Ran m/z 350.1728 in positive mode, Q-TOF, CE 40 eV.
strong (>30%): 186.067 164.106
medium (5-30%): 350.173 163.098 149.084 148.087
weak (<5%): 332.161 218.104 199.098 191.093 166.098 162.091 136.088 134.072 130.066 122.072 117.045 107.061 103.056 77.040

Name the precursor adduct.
[M+H]+
Formula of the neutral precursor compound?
C18H19N7O
Connectivity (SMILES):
CNc1cc2c(nn1)CCN(C(=O)c1nn(-c3ccccc3)nc1C)C2
